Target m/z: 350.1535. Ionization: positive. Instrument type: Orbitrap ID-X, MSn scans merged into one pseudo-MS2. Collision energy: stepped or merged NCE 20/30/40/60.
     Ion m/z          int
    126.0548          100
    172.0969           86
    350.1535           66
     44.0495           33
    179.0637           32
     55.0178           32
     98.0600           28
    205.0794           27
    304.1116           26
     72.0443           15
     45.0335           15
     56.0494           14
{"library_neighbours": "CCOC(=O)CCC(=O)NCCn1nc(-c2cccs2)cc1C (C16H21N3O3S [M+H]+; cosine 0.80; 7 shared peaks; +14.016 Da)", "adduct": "[M+H]+", "formula": "C17H23N3O3S", "precursor_ion": "C17H24N3O3S+", "fragments": "172.0969 C8H14NO3+, 126.0548 C6H8NO2+, 44.0495 C2H6N+", "groups": "ester; amide; thiophene; pyrazole", "smiles": "CCOC(=O)CCC(=O)NCCn1nc(C)c(-c2ccsc2)c1C"}
